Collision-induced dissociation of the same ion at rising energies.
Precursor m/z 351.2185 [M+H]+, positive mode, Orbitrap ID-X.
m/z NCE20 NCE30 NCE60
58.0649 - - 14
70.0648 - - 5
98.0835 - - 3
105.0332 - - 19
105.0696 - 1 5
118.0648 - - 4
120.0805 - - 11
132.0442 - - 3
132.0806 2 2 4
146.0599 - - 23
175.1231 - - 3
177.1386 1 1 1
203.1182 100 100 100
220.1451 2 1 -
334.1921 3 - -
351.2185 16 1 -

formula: C21H26N4O
smiles: CN1CCN(c2ccc(C(=O)Nc3ccc(C4CC4N)cc3)cc2)CC1
